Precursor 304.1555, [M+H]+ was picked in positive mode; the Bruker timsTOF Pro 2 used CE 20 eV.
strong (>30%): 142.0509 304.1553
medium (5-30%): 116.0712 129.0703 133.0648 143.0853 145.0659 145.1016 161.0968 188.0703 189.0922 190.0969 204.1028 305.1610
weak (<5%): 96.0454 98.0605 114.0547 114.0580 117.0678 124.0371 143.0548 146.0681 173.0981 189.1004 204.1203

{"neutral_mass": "303.1471", "formula": "C17H21NO4", "groups": "carboxylic acid, amide, benzene ring, pyrrolidine", "smiles": "O=C(O)C1CCN(C(=O)C2CCCOC2c2ccccc2)C1"}
